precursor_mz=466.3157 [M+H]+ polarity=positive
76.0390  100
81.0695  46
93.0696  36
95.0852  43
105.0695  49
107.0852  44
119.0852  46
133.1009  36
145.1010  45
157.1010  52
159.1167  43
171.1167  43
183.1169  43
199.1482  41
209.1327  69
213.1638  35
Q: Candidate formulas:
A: C26H43NO6 (-1.3 ppm), C19H40F5N5O2 (-3.9 ppm), C22H39N7O4 (+4.5 ppm); 23 CHNOPSFCl formulas within 5 ppm
Q: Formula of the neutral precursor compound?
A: C26H43NO6
Q: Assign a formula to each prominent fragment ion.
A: 157.1010 C12H13+, 145.1010 C11H13+, 119.0852 C9H11+, 107.0852 C8H11+, 105.0695 C8H9+, 95.0852 C7H11+, 81.0695 C6H9+, 76.0390 C2H6NO2+
Q: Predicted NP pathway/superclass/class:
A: Terpenoids / Steroids
Q: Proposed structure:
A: C1(O)CC2C(C(O)CC3CC(O)CCC32C)C2CCC(C(C)CCC(=O)NCC(=O)O)C12C
Q: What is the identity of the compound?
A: Glycocholic acid
Q: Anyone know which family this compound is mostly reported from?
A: Hominidae
Q: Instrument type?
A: Orbitrap ID-X
Q: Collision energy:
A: NCE 60
